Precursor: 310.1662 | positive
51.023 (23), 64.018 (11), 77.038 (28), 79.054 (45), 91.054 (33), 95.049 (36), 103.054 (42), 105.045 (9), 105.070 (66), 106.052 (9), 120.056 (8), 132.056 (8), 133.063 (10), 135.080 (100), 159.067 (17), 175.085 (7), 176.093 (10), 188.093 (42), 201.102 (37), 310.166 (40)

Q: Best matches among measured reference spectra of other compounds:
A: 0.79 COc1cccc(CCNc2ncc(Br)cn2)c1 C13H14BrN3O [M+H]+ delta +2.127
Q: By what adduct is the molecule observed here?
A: [M+H]+
Q: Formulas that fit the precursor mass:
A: C17H19N5O (-0.1 ppm), C9H20F5N5O (+0.4 ppm), C13H24FNO6 (+0.5 ppm), C16H23NO5 (+4.2 ppm); 11 CHNOPSFCl formulas within 5 ppm
Q: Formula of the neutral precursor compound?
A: C17H19N5O
Q: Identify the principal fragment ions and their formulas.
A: 135.080 C9H11O+; 105.070 C8H9+; 79.054 C6H7+
Q: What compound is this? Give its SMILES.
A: COc1cccc(CCNc2cc(-n3ccnc3C)ncn2)c1
Q: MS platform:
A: Orbitrap ID-X, MSn scans merged into one pseudo-MS2
Q: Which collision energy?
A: stepped or merged NCE 20/40/45/60
